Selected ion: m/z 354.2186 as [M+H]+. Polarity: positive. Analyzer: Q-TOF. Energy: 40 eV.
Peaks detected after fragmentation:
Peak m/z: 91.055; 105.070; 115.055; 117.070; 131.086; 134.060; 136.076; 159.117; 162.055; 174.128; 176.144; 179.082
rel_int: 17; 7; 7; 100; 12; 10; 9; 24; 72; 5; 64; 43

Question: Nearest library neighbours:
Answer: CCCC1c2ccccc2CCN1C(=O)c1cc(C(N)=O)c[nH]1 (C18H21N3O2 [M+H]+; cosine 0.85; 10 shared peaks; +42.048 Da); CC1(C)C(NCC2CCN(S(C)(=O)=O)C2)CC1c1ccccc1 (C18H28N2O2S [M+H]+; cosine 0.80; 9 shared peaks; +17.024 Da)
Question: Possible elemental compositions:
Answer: C15H33Cl2N5 (+0.1 ppm), C16H30F3N3S (+0.2 ppm), C12H29FN7O2P (+2.5 ppm), C21H27N3O2 (+2.8 ppm), C16H25F2N7 (-7.4 ppm); 31 CHNOPSFCl formulas within 10 ppm
Question: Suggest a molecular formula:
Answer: C21H27N3O2
Question: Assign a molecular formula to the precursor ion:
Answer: C21H28N3O2+
Question: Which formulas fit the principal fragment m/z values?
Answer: 176.144 C12H18N+, 162.055 C9H8NO2+, 117.070 C9H9+
Question: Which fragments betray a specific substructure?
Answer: 91.055 = benzyl/tropylium
Question: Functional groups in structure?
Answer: amide, benzene ring, pyrrolidine
Question: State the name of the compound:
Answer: 5-(2,5-dimethyl-3-phenylpyrrolidine-1-carbonyl)-4-ethyl-2-methyl-1H-pyrrole-3-carboxamide
Question: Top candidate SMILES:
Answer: CCc1c(C(=O)N2C(C)CC(c3ccccc3)C2C)[nH]c(C)c1C(N)=O
